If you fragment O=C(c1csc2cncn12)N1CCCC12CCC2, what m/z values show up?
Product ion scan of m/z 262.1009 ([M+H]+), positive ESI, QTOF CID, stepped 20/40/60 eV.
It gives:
+++ >30%: 262.1020 [C13H16N3OS+]
++ 5-30%: 234.0699 [C11H12N3OS+] / 161.0712 / 151.0870 / 150.9968 [C6H3N2OS+] / 123.0015 [C5H3N2S+] / 98.0063 / 95.9907
+ <5%: 219.0465 [C10H9N3OS+] / 201.0899 / 153.0122 [C6H5N2OS+] / 116.0497 / 68.9798
CCS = 161.2
